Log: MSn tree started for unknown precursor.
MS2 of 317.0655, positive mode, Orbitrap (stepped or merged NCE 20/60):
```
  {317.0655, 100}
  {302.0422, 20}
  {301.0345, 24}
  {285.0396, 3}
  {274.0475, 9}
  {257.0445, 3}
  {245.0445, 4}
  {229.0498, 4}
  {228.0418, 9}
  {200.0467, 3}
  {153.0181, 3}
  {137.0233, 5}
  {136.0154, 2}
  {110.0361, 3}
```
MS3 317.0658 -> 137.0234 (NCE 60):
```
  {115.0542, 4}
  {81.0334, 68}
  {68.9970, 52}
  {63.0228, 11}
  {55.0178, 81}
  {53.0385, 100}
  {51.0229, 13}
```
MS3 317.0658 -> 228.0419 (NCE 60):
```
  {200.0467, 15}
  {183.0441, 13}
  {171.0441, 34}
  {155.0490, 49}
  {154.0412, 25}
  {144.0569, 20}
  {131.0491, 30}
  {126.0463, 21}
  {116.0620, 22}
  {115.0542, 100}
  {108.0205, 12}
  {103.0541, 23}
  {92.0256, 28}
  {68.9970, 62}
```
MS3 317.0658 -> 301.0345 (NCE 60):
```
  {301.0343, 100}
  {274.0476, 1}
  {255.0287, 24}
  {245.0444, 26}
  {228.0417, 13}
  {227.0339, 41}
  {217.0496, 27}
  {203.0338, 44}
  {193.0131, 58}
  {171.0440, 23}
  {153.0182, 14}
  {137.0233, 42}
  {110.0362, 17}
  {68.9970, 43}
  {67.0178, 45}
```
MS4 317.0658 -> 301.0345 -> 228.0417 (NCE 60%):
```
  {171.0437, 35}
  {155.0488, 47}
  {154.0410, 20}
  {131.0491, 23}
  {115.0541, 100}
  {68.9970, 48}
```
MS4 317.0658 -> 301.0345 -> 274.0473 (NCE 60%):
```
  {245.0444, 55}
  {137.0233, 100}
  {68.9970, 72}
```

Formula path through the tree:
C16H13O7+ -(CH4)-> C15H9O7+
adduct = [M+H]+
formula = C16H12O7
class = Phenylpropanoids and polyketides > Flavonoids
smiles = O=c1c(O)c(-c2ccc(O)c(O)c2)oc2cc(O)cc(OC)c12
name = Azaleatin
reported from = Rhododendron luteum, Rhododendron dauricum and 54 more
